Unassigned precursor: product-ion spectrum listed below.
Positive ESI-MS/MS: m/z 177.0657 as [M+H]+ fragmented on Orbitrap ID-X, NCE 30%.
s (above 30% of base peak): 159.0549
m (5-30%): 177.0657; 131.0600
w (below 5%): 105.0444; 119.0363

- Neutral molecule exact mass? 176.0586
- What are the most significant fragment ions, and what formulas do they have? 159.0549 C9H7N2O+; 131.0600 C8H7N2+
- Provide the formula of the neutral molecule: C9H8N2O2
- SMILES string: Cc1nc(C(=O)O)c2ccccn12
